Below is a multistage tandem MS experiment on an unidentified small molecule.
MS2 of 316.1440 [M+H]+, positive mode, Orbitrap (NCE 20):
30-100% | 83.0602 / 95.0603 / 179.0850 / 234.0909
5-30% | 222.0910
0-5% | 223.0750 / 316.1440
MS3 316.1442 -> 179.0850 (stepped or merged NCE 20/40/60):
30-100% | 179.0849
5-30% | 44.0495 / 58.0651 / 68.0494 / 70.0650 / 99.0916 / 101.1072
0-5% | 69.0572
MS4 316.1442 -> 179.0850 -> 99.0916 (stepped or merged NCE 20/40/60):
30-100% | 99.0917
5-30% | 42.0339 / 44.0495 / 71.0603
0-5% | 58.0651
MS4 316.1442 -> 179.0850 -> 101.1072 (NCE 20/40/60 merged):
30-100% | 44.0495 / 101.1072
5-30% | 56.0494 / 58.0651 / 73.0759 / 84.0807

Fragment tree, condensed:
C12H22N5O3S+ -(C6H7N3O)-> C6H15N2O2S+ -(CH4O2S)-> C5H11N2+
C12H22N5O3S+ -(C6H7N3O)-> C6H15N2O2S+ -(CH2O2S)-> C5H13N2+
{"formula": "C12H21N5O3S", "smiles": "O=S(C)(=O)N1CCCN(C(=O)NCc2cn[nH]c2C)CC1"}
